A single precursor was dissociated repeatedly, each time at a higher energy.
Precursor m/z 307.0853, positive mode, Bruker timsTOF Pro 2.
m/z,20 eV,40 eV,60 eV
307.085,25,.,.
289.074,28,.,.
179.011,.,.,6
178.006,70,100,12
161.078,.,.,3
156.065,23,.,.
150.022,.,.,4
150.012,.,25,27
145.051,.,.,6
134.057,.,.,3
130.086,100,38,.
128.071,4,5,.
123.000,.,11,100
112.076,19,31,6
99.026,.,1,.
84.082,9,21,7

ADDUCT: [M+H]+
FRAGMENTS: 289.074 C15H14ClN2O2+, 178.006 C9H5ClNO+, 156.065 C7H10NO3+, 150.012 C8H5ClN+, 130.086 C6H12NO2+, 112.076 C6H10NO+, 84.082 C5H10N+
FORMULA: C15H15ClN2O3
SMILES: O=C(O)C1CCCN(C(=O)c2cc3cc(Cl)ccc3[nH]2)C1
